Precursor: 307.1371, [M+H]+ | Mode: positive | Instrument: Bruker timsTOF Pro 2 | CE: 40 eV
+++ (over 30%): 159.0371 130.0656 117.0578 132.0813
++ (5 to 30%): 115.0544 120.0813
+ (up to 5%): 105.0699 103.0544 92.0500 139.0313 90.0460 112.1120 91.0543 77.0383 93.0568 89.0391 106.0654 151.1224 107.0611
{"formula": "C15H16F2N4O", "smiles": "Cn1nc(C(=O)NCC2CC2c2cccnc2)cc1C(F)F"}
